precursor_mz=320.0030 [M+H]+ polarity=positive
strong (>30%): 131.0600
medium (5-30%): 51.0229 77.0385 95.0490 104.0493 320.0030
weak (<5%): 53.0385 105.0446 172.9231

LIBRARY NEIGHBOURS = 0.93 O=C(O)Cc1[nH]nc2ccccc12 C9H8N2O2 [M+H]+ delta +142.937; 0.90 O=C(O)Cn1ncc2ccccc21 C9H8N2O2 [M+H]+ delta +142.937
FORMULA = C13H10BrN3O2
NAME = 5-BROMO-N-[(1H-INDAZOL-3-YL)METHYL]FURAN-2-CARBOXAMIDE
SMILES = O=C(NCc1[nH]nc2ccccc12)c1ccc(Br)o1
INSTRUMENT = Orbitrap ID-X, MSn scans merged into one pseudo-MS2
COLLISION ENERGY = stepped or merged NCE 15/20/40/60
